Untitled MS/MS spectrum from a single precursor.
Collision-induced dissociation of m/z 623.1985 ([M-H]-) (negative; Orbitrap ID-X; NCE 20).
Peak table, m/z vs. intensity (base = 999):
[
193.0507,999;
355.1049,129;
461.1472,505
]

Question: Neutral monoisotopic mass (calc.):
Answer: 624.2054
Question: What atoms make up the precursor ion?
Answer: C29H35O15-
Question: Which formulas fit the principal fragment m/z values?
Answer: 461.1472 C23H25O10-; 355.1049 C16H19O9-; 193.0507 C10H9O4-
Question: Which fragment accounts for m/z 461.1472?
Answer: C23H25O10-
Question: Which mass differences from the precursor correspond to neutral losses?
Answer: C6H10O5 (an anhydrohexose) to 461.1472
Question: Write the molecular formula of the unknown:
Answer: C29H36O15
Question: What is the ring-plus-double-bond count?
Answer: 12
Question: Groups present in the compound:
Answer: ester, alcohol, methoxy, glycoside, benzene ring
Question: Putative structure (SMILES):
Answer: COc1cc(C=CC(=O)OCc2ccc(OC3OC(CO)C(O)C(O)C3O)cc2)ccc1OC1OC(CO)C(O)C(O)C1O
Question: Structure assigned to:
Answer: Bletilloside A
